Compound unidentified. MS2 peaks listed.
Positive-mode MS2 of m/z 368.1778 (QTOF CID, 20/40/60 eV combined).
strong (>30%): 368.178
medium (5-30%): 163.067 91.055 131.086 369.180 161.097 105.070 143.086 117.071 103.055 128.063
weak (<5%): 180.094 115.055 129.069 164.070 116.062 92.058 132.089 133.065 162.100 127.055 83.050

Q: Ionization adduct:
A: [M+H]+
Q: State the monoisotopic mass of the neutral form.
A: 367.1696
Q: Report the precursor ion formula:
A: C21H23FN3O2+
Q: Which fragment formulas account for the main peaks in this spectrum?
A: 163.067 C9H8FN2+; 161.097 C11H13O+; 143.086 C11H11+; 105.070 C8H9+; 91.055 C7H7+
Q: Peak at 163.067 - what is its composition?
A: C9H8FN2+
Q: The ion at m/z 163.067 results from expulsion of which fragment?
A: C12H15NO2
Q: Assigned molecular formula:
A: C21H22FN3O2
Q: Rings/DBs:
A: 12
Q: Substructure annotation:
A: amide; benzene ring; imidazole; aryl fluoride
Q: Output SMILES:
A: c12ccc(F)cc1nc(CNC(=O)C1(c3ccccc3)CCOCC1)n2C
Q: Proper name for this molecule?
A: N-[(5-fluoro-1-methyl-1H-1,3-benzodiazol-2-yl)methyl]-4-phenyloxane-4-carboxamide
